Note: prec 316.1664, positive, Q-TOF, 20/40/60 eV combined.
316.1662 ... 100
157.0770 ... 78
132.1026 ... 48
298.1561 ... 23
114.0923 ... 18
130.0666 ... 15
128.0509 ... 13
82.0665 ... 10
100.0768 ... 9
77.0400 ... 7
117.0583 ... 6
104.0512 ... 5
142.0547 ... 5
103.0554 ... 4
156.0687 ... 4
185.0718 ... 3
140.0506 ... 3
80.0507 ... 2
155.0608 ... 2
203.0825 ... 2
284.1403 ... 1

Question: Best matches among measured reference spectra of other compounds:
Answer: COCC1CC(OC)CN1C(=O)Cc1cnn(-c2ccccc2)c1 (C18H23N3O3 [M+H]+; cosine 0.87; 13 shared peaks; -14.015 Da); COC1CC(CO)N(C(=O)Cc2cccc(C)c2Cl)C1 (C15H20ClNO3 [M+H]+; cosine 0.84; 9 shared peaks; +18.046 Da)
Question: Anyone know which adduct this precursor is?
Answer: [M+H]+
Question: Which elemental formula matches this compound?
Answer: C17H21N3O3
Question: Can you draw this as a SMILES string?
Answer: COC1CC(CO)N(C(=O)Cc2cnn(-c3ccccc3)c2)C1
